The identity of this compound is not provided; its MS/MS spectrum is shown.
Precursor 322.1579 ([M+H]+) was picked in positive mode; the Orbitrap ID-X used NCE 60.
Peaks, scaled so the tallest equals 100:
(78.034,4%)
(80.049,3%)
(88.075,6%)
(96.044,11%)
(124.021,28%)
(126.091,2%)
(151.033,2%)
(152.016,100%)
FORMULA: C16H23N3O2S
SMILES: C1COCCN1C1(CNC(=O)c2cccnc2SC)CCC1
NAME: 2-(methylsulfanyl)-N-{[1-(morpholin-4-yl)cyclobutyl]methyl}pyridine-3-carboxamide
